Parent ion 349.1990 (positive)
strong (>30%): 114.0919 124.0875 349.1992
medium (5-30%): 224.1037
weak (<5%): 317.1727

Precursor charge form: [M+H]+
Top-ranked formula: C16H24N6O3
Loss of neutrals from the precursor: CH4O (methanol) to 317.1727
Determine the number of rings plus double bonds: 8
Anyone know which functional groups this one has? amide, methoxy, tertiary amine, pyrrolidine
Enter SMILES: CCn1nc(C)c(CNC(=O)c2coc(CN3CCC(OC)C3)n2)n1
Instrument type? Bruker timsTOF Pro 2
Energy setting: 20 eV
CCS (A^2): 192.9
